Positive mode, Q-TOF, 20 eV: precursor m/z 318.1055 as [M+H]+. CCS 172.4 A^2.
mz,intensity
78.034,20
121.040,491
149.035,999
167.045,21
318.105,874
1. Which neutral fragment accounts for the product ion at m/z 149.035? C9H9F2N
2. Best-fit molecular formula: C16H13F2N3O2
3. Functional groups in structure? amide, benzene ring, pyridine, aryl fluoride
4. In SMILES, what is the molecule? NC(=O)c1ccc(C(=O)N2CCCc3c(F)cc(F)cc32)nc1
